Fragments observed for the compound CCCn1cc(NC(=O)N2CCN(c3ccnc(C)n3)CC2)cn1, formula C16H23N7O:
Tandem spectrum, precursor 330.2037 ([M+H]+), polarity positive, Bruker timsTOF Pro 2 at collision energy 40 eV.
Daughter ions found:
Mass	Relative
93.0455	3
95.0612	3
109.0767	4
110.0357	5
110.0723	3
136.0876	45
152.0825	6
162.1035	13
163.0999	6
179.1300	100
205.1089	11
CCS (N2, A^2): 179.6
